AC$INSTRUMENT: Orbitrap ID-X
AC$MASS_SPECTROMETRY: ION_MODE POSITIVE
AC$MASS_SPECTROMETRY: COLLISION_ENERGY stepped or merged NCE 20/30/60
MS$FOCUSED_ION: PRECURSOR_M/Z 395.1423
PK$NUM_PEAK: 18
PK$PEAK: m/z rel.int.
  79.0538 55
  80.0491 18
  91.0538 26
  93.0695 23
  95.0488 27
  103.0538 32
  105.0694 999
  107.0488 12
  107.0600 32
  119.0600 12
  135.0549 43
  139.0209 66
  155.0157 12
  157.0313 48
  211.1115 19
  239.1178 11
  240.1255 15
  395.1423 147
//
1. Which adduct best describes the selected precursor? [M+H]+
2. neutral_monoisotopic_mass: 394.1351
3. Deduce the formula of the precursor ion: C22H23N2O3S+
4. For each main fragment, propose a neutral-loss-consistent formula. 139.0209 C7H7OS+; 105.0694 C8H9+; 79.0538 C6H7+
5. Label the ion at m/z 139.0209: C7H7OS+
6. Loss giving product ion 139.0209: C15H16N2O2
7. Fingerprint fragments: 91.0538 = benzyl/tropylium
8. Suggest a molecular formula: C22H22N2O3S
9. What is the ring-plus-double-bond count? 13
10. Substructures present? sulfonamide, benzene ring
11. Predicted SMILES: Cc1ccc(COc2cccc(C=NNS(=O)(=O)c3ccc(C)cc3)c2)cc1
